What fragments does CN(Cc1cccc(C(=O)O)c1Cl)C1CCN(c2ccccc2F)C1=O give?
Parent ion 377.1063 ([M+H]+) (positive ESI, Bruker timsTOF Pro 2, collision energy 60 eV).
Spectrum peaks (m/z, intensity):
- 133.029 (100)
- 105.034 (80)
- 169.006 (48)
- 77.039 (40)
- 124.057 (30)
- 138.072 (4)
- 125.017 (4)
- 141.011 (3)
- 178.067 (3)
- 122.041 (3)
- 153.010 (3)
- 89.039 (2)
